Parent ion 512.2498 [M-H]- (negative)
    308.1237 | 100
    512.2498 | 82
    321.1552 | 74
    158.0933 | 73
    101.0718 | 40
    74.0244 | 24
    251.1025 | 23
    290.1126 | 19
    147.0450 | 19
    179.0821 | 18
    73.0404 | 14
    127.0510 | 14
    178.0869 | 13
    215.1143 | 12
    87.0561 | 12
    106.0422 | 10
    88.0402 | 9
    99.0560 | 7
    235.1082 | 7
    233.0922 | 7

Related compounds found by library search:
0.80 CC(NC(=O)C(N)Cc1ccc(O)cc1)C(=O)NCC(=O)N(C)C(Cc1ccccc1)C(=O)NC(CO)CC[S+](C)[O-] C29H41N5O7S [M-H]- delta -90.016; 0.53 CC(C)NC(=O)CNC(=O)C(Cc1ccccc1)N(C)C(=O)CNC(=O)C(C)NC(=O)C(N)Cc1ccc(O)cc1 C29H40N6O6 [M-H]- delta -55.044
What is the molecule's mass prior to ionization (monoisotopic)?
513.2587
Determine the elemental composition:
C26H35N5O6
Annotate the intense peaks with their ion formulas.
321.1552 C15H21N4O4-, 179.0821 C9H11N2O2-, 158.0933 C6H12N3O2-, 147.0450 C9H7O2-, 101.0718 C4H9N2O-
What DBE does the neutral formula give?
12
Class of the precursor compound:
Amino acids, peptides, and analogues
SMILES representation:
CC(NC(=O)C(N)Cc1ccc(O)cc1)C(=O)NCC(=O)N(C)C(Cc1ccccc1)C(=O)NCCO
Title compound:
DAMGO
Instrument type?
Orbitrap ID-X, MSn scans merged into one pseudo-MS2
Energy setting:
NCE 20/30/40/60 merged
